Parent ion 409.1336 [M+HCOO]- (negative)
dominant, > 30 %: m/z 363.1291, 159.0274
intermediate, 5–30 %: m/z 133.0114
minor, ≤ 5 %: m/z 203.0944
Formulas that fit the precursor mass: C20H20N4OS (-1.1 ppm), C15H20F4N4S (+2.5 ppm), C17H18F6N2 (-5.5 ppm), C20H25FOS2 (+6.3 ppm), C15H18ClFN8 (+7.4 ppm); 100 CHNOPSFCl formulas within 10 ppm. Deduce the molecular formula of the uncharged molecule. C20H20N4OS. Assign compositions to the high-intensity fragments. 363.1291 C20H19N4OS-, 159.0274 C10H7S-. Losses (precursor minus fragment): CH2O2 (formic acid from the adduct) to 363.1291. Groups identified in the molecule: amide; benzene ring; pyrrolidine; thiophene. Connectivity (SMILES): O=C(NCC1CCCN1c1cccnn1)c1cscc1-c1ccccc1. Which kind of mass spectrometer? Bruker timsTOF Pro 2. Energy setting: stepped 20/40/60 eV. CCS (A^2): 200.7.
